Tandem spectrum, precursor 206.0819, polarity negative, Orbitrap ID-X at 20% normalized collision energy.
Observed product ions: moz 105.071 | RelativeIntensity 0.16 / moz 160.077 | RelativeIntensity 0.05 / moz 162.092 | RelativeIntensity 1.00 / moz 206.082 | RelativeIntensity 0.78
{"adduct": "[M-H]-", "neutral_mass": "207.0895", "formula": "C11H13NO3", "rdbe": "6", "smiles": "O=C(NCC(=O)O)c1cc(C)cc(C)c1", "name": "3,5-dimethylbenzoic acid glycine"}
